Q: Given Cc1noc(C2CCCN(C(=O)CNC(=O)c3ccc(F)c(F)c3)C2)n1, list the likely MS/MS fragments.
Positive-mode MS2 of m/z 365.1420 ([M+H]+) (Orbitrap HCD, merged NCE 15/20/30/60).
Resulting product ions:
365.1419 <3> C17H19F2N4O3+, 198.0364 <8> C9H6F2NO2+, 170.0415 <5> C8H6F2NO+, 168.1134 <100> C8H14N3O+, 141.0146 <50> C7H3F2O+, 139.0865 <22> C7H11N2O+
84.0805 <8> C5H10N+, 82.0648 <6> C5H8N+, 55.0540 <2> C4H7+
